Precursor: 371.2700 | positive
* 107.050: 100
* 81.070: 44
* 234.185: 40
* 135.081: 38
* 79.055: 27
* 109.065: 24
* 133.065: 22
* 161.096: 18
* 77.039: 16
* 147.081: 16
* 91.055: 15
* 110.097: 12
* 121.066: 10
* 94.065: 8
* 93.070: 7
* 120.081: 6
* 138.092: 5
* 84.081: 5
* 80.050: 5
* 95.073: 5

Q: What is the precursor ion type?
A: [M+H]+
Q: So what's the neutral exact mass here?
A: 370.2620
Q: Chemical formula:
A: C23H34N2O2
Q: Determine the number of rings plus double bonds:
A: 8
Q: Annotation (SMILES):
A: CCOc1ccc(CCC2CCN(C(=O)C3CC34CCNCC4)CC2)cc1
Q: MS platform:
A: Bruker timsTOF Pro 2
Q: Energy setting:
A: 60 eV
Q: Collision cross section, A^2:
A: 202.4
